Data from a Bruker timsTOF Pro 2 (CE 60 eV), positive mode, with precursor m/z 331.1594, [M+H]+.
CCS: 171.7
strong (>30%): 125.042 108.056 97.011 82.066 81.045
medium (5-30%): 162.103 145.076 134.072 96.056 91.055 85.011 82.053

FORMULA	C17H22N4OS
SMILES	CC(C)(NC(=O)C1CCN(c2cnccn2)CC1)c1cccs1
